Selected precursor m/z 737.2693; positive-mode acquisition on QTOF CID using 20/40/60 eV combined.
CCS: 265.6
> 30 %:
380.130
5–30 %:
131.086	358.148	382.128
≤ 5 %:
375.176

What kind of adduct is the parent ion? [2M+Na]+. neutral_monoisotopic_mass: 357.1399. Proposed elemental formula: C20H23NO3S. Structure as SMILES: CCS(=O)(=O)c1cccc(CC(=O)NCc2ccc(C3CC3)cc2)c1.
